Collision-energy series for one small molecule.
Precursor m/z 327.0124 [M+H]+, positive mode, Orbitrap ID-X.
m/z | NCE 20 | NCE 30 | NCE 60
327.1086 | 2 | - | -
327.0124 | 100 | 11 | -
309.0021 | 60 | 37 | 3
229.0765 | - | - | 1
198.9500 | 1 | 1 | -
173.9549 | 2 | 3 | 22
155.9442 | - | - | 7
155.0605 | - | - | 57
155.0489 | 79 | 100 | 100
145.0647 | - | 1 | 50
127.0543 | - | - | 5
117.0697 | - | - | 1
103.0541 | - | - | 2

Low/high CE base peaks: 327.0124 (C16H12BrN2O+) / 155.0489 (C11H7O+).
Fragments	309.0021 C16H10BrN2+, 155.0489 C11H7O+
Formula	C16H11BrN2O
Smiles	O=C(Nc1ccc(Br)cn1)c1ccc2ccccc2c1
